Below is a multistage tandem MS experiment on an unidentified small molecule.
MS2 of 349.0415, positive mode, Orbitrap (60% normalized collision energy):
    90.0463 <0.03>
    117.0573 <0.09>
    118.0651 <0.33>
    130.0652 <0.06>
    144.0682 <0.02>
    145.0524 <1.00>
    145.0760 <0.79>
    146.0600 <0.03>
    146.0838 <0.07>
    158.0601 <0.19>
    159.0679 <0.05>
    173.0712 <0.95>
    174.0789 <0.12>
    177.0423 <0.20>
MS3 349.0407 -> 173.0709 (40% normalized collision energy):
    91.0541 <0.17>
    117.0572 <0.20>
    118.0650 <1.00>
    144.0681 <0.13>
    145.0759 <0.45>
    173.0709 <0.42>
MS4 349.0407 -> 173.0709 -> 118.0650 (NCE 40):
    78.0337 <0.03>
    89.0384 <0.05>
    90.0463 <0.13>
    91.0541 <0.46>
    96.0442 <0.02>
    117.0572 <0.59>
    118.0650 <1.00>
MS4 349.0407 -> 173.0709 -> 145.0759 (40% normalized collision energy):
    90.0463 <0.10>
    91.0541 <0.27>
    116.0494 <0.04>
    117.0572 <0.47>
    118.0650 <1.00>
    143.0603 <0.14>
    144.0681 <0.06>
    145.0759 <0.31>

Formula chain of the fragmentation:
C16H14ClN2O3S+ -(C6H5ClO2S)-> C10H9N2O+ -(C2HNO)-> C8H8N+
C16H14ClN2O3S+ -(C6H5ClO2S)-> C10H9N2O+ -(CO)-> C9H9N2+
Name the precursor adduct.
[M+H]+
Based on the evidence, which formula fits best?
C16H13ClN2O3S
Candidate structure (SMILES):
O=S(=O)(NCc1ccc(-c2ccoc2)nc1)c1ccccc1Cl
